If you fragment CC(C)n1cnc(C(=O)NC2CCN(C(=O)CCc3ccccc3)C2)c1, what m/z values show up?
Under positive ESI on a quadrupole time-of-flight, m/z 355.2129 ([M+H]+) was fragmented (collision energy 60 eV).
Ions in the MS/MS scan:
  137.0715 : 0.28 <C7H9N2O+>
  135.0671 : 0.03
  105.0705 : 0.15 <C8H9+>
  103.0549 : 0.02 <C8H7+>
  95.0247 : 1.00 <C4H3N2O+>
  94.0404 : 0.02 <C4H4N3+>
  91.0549 : 0.07 <C7H7+>
  79.0552 : 0.02 <C6H7+>
  77.0396 : 0.02 <C6H5+>
  70.0662 : 0.04 <C4H8N+>
  68.0142 : 0.02 <C3H2NO+>
